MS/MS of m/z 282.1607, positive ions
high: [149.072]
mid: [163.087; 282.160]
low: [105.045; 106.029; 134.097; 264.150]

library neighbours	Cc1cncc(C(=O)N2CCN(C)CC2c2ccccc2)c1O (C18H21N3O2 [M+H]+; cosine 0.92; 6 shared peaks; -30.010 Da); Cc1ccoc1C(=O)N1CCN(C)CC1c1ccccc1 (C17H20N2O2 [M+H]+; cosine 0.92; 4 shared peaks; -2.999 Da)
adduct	[M+H]+
candidate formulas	C17H19N3O (+2.2 ppm), C7H17F2N9O (+3.6 ppm), C10H16FN9 (+7.7 ppm), C12H25FNO3P (-7.8 ppm), C14H23N3OS (-9.8 ppm); 15 CHNOPSFCl formulas within 10 ppm
formula	C17H19N3O
fragments	264.150 C17H18N3+, 163.087 C9H11N2O+, 149.072 C8H9N2O+, 134.097 C9H12N+
neutral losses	H2O (water) to 264.150
groups	amide; tertiary amine; benzene ring; pyridine; piperazine
smiles	CN1CCN(C(=O)c2ccccn2)C(c2ccccc2)C1
instrument	Bruker timsTOF Pro 2
collision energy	20 eV
ccs	166.3
